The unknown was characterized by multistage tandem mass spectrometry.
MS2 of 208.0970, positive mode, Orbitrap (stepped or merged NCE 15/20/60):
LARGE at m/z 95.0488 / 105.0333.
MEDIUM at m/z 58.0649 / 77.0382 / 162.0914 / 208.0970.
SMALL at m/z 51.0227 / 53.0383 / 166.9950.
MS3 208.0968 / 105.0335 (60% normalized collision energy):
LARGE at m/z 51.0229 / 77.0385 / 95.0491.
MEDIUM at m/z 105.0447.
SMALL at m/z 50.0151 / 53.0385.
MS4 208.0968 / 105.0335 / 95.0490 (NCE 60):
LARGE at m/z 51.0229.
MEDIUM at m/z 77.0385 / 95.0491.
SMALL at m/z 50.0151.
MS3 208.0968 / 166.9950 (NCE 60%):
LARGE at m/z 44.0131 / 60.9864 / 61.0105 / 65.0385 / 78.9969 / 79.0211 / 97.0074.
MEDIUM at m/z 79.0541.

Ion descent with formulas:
C11H14NO3+, minus C4H9NO2 gives C7H5O+
{"adduct": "[M+H]+", "formula": "C11H13NO3", "smiles": "CC(C)(NC(=O)c1ccccc1)C(=O)O", "name": "N-benzoyl-2-methylalanine"}
